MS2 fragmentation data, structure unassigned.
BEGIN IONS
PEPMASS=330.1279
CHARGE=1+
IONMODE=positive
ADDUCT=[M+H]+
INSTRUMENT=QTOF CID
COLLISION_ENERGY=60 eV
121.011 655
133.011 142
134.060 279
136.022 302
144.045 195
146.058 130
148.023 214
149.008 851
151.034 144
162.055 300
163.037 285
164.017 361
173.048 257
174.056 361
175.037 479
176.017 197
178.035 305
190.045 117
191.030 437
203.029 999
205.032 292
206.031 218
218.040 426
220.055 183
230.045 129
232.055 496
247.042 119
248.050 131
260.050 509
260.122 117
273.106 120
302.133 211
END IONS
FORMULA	C17H19N3O2S
SMILES	C1(=O)COc2ccc(-c3csc(N4CCCC(C)C4)n3)cc2N1
